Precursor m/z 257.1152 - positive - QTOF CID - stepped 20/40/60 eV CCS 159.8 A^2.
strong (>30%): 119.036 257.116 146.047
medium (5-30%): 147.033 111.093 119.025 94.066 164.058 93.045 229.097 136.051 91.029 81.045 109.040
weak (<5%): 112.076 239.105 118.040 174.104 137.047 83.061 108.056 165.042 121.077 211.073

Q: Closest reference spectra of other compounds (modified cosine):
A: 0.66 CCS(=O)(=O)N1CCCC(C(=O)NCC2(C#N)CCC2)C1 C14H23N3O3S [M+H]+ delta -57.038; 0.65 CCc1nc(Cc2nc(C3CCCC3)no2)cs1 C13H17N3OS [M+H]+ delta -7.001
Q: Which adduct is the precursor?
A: [M+H]+
Q: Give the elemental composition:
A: C12H12N6O
Q: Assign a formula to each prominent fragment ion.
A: 229.097 C11H11N5O+; 164.058 C6H6N5O+; 147.033 C6H3N4O+; 146.047 C6H4N5+; 119.036 C5H3N4+; 111.093 C6H11N2+; 94.066 C6H8N+; 93.045 C5H5N2+
Q: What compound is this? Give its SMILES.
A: N#CC1CCC(NC(=O)c2ccc3[nH]nnc3n2)C1
